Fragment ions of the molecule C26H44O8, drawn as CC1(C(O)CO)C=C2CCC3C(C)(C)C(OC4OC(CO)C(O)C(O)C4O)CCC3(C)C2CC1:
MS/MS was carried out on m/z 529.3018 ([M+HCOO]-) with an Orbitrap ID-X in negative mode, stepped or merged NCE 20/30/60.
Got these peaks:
MINOR, up to 5%: [71.013 [C3H3O2-], 85.029 [C4H5O2-], 101.024 [C4H5O3-], 113.024 [C5H5O3-]]
MODERATE, 5 to 30%: [161.045 [C6H9O5-], 483.296 [C26H43O8-], 529.302]
MAJOR, over 30%: [44.998 [CHO2-]]
